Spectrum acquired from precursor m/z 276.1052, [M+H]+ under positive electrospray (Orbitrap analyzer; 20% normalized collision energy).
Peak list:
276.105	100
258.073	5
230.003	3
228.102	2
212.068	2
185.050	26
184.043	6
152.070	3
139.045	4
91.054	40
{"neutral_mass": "275.0980", "precursor_ion": "C15H18NO2S+", "fragments": "185.050 C8H11NO2S+; 184.043 C8H10NO2S+; 152.070 C8H10NO2+; 139.045 C7H9NS+; 91.054 C7H7+", "neutral_losses": "C7H8 (toluene) to 184.043", "diagnostic_ions": "91.054 = benzyl/tropylium", "formula": "C15H17NO2S", "rdbe": "8", "groups": "methoxy; thioether; benzene ring; pyridine", "smiles": "COc1cc(C)nc(OC)c1SCc1ccccc1"}
